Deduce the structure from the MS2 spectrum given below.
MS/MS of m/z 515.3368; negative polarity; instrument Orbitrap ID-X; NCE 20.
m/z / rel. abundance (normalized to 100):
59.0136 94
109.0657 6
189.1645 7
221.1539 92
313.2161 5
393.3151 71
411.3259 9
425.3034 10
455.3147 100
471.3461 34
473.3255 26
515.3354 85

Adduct [M-H]- -> M = 515.3368 + 1.0073 = 516.3441 Da
Candidate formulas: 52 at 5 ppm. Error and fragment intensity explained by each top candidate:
C25H49N4O5P 0.0 ppm, 99%
C26H49ClN4O4 -0.3 ppm, 99%
C24H45FN6O5 +1.0 ppm, 99%
C31H48O6 -2.0 ppm, 100%
C24H48N6O4S -3.3 ppm, 99%
C31H48O6 was retained as the molecular formula: -2.0 ppm, RDBE 8, best fragment agreement.
With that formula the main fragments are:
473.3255 C29H45O5-, loss of ketene (C2H2O)
471.3461 C30H47O4-, loss of carbon dioxide (CO2)
455.3147 C29H43O4-, loss of acetic acid (C2H4O2)
425.3034 C28H41O3-, loss of C3H6O3
411.3259 C28H43O2-, loss of C3H4O4
393.3151 C28H41O-, loss of C3H6O5
221.1539 C14H21O2-, loss of C17H26O4
189.1645 C14H21-, loss of C17H26O6
59.0136 C2H3O2-, loss of C29H44O4; acetate or sugar cross-ring ion
Substructures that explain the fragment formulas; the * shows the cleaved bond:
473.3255 *OC1CC2(C)C(CC(O)C3C4(C)CCC(O)C(C)C4CCC32C)C1=C(CCC=C(C)C)C(=O)O
471.3461 *C(CCC=C(C)C)=C1C(OC(C)=O)CC2(C)C1CC(O)C1C3(C)CCC(O)C(C)C3CCC12C
455.3147 *C1CC2(C)C(CC(O)C3C4(C)CCC(O)C(C)C4CCC32C)C1=C(CCC=C(C)C)C(=O)O
425.3034 *OC1CC2(C)C(CC(O)C3C4(C)CCC(O)C(C)C4CCC32C)C1=C(*)CCC=C(C)C
Which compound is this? fusidic acid, C31H48O6, SMILES O=C(O)C(CCC=C(C)C)=C1C(OC(C)=O)CC2(C)C1CC(O)C1C3(C)CCC(O)C(C)C3CCC12C.
Classify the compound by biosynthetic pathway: Terpenoids / Triterpenoids / Fusidane triterpenoids
